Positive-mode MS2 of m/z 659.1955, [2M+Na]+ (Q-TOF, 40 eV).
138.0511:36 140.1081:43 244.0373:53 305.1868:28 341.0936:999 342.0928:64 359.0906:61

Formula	C16H18N2O3S
Fragments	140.1081 C8H14NO+
Smiles	O=C(O)C1CCCN1C(=O)CCCc1nc2ccccc2s1
